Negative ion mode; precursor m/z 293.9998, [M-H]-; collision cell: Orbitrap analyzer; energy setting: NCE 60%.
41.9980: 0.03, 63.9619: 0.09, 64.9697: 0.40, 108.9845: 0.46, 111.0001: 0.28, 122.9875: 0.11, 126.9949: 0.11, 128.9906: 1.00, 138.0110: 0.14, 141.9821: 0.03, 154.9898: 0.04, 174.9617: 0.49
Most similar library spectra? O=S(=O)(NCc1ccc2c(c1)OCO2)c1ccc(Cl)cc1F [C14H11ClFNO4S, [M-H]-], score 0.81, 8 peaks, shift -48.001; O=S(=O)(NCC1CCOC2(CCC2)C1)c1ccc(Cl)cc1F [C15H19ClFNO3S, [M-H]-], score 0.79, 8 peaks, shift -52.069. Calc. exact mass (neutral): 295.0081. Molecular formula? C10H11ClFNO4S. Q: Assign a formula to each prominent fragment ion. 174.9617 C6H4ClO2S-, 128.9906 C6H3ClF-, 111.0001 C6H4Cl-, 108.9845 C6H2Cl-, 64.9697 HO2S-. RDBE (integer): 5. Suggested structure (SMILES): c1(S(=O)(=O)N(C)CCC(=O)O)ccc(Cl)cc1F.
